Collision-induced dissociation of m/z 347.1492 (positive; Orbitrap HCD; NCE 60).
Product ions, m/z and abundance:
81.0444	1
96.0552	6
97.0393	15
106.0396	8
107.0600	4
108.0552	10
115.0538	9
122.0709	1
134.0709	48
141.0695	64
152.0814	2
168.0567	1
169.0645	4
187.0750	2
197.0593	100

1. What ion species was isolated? [M+H]+
2. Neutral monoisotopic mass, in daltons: 346.1430
3. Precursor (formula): C20H19N4O2+
4. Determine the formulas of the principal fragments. 197.0593 C13H9O2+, 141.0695 C11H9+, 134.0709 C7H8N3+
5. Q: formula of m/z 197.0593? C13H9O2+
6. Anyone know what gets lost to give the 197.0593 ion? C7H10N4
7. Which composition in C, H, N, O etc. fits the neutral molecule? C20H18N4O2
8. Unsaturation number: 14
9. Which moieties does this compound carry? amide; aniline nitrogen; benzene ring; pyrimidine
10. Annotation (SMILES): O=C(c1ccc(Oc2ccccc2)cc1)N1CC(Nc2ncccn2)C1
